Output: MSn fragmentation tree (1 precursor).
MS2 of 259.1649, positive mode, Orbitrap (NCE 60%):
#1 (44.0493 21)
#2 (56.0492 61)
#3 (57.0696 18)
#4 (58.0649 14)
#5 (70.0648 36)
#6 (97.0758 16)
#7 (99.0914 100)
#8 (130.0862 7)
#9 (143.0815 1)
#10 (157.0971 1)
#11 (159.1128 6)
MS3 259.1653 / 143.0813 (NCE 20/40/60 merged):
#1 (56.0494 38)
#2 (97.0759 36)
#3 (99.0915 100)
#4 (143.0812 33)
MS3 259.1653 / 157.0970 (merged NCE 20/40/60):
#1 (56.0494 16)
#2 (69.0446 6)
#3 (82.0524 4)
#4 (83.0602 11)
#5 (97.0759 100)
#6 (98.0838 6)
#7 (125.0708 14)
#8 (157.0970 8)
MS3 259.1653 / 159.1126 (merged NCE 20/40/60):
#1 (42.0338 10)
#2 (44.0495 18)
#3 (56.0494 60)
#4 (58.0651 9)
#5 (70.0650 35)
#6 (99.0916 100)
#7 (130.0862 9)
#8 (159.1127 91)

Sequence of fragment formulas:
C12H23N2O4+, minus C6H12O2 gives C6H11N2O2+
C12H23N2O4+, minus C5H10O2 gives C7H13N2O2+
C12H23N2O4+, minus C5H8O2 gives C7H15N2O2+
Question: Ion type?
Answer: [M+H]+
Question: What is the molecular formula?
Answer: C12H22N2O4
Question: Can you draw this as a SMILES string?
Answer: COC(=O)C1CN(C(=O)OC(C)(C)C)C(C)CN1
